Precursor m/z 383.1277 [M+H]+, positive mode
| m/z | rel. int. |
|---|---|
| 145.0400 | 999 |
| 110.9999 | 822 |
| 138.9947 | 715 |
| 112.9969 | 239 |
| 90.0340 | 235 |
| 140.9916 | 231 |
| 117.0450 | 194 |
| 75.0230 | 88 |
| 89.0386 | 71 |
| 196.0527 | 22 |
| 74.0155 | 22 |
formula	C20H19ClN4O2
fragments	145.0400 C8H5N2O+, 138.9947 C7H4ClO+, 117.0450 C7H5N2+, 110.9999 C6H4Cl+, 90.0340 C6H4N+
groups	amide; benzene ring; pyrazole; aryl chloride
name	3-[4-(3-chlorobenzoyl)-1,4-diazepane-1-carbonyl]-1H-indazole
smiles	O=C(c1cccc(Cl)c1)N1CCCN(C(=O)c2n[nH]c3ccccc23)CC1
instrument	Bruker timsTOF Pro 2
collision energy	60 eV
ccs	189.7
